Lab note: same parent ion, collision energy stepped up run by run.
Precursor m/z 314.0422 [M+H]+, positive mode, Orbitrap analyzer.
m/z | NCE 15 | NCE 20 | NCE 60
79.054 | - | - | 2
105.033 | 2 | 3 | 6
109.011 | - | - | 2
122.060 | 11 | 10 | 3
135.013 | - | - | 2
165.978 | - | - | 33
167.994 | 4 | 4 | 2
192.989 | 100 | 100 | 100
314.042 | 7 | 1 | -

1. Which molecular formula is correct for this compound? C15H11N3OS2
2. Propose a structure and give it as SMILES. O=C(NC(=S)Nc1nc2ccccc2s1)c1ccccc1
